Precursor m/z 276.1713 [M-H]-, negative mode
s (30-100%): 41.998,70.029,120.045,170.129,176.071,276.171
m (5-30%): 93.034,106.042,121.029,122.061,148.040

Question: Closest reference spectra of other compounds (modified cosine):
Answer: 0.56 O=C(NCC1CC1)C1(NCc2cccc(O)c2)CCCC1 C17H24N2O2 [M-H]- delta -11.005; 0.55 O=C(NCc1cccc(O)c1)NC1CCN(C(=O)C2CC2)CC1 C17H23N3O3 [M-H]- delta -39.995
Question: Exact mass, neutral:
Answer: 277.1790
Question: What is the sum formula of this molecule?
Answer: C15H23N3O2
Question: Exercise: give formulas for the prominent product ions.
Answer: 176.071 C10H10NO2-; 170.129 C8H16N3O-; 148.040 C8H6NO2-; 122.061 C7H8NO-; 120.045 C7H6NO-; 93.034 C6H5O-; 70.029 C3H4NO-; 41.998 CNO-
Question: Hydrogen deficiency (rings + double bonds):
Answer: 6
Question: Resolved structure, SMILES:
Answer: CC(C(=O)NCc1cccc(O)c1)N1CCN(C)CC1
Question: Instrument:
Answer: Orbitrap ID-X
Question: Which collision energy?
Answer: NCE 45%
